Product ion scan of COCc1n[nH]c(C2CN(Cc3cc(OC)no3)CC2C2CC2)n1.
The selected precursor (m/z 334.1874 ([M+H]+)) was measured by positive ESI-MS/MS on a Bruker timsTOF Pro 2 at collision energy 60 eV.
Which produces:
Peak;MZ;RA %
1;77.039;78
2;79.054;72
3;80.049;70
4;94.065;89
5;106.065;86
6;112.040;100
7;122.097;98
8;133.064;93
